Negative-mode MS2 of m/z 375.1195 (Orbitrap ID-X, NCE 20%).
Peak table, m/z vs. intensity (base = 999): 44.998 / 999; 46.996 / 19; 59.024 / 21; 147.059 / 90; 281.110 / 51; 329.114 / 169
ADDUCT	[M+HCOO]-
NEUTRAL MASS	330.1214
PRECURSOR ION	C16H21F2N2O4S-
FRAGMENTS	329.114 C15H19F2N2O2S-, 281.110 C14H15F2N2O2-, 147.059 C5H11N2OS-
FORMULA	C15H20F2N2O2S
RDBE	6
NAME	rac-1-[(2R,3S)-2-(3,4-difluorophenyl)oxolan-3-yl]-3-[1-(methylsulfanyl)propan-2-yl]urea
SMILES	CSCC(C)NC(=O)NC1CCOC1c1ccc(F)c(F)c1
